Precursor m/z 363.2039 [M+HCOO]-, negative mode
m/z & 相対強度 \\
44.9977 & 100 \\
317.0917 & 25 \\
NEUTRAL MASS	318.2056
CANDIDATE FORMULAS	C17H26N4O2 (+0.4 ppm), C12H26F4N4O (+4.5 ppm), C15H31N2O3P (-4.8 ppm); 8 CHNOPSFCl formulas within 5 ppm
FORMULA	C17H26N4O2
INSTRUMENT	Orbitrap ID-X
COLLISION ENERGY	NCE 15
